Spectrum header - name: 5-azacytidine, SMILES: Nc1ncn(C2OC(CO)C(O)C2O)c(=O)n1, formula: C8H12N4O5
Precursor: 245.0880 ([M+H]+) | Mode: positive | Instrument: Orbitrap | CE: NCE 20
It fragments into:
strong (>30%): 113.0457
medium (5-30%): 185.0063 166.9957
